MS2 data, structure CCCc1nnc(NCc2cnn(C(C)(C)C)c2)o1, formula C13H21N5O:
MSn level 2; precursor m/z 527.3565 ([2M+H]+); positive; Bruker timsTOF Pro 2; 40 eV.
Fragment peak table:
m/z = 81.0457 i = 36 assignment = C4H5N2+,
m/z = 128.0820 i = 4 assignment = C5H10N3O+,
m/z = 137.1076 i = 100 assignment = C8H13N2+,
m/z = 208.1199 i = 7 assignment = C9H14N5O+,
m/z = 264.1819 i = 38 assignment = C13H22N5O+
